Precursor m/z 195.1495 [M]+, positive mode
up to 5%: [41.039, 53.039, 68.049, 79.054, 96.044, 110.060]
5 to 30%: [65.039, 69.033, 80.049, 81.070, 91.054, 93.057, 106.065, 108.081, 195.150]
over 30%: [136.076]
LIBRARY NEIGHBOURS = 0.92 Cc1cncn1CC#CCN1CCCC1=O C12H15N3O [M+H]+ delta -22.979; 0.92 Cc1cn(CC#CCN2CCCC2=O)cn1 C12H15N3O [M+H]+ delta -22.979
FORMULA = C11H19N2O+
FRAGMENTS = 136.076 C8H10NO+, 108.081 C7H10N+, 80.049 C5H6N+
NAME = Oxotremorine M
SMILES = C[N+](C)(C)CC#CCN1CCCC1=O
INSTRUMENT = Orbitrap ID-X, MSn scans merged into one pseudo-MS2
COLLISION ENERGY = merged NCE 20/30/40/60
